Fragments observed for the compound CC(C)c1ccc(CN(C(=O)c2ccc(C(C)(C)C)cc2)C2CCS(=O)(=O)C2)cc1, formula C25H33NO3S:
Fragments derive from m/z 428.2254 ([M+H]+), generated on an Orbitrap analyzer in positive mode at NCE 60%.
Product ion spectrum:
**Strong** 105.0696 [C8H9+],133.1010 [C10H13+]
**Medium** 91.0539 [C7H7+],118.0775 [C9H10+],131.0854 [C10H11+],161.0961 [C11H13O+]
**Weak** 93.0696 [C7H9+],117.0697 [C9H9+],146.0725 [C10H10O+]
